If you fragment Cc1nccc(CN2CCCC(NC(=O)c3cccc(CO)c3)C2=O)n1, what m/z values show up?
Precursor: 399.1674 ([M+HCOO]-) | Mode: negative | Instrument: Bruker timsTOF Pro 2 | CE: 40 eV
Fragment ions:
[107.0619, 734] [C6H7N2-]|[120.0441, 29] [C7H6NO-]|[124.0401, 65] [C6H6NO2-]|[148.0514, 52] [C7H6N3O-]|[150.0560, 338] [C8H8NO2-]|[164.0820, 45] [C8H10N3O-]|[202.0861, 60] [C12H12NO2-]|[232.0979, 988] [C13H14NO3-]|[245.0939, 167] [C13H13N2O3-]|[323.1531, 24] [C18H19N4O2-]|[335.1513, 68] [C19H19N4O2-]|[353.1627, 999] [C19H21N4O3-]
Ion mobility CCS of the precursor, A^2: 197.0
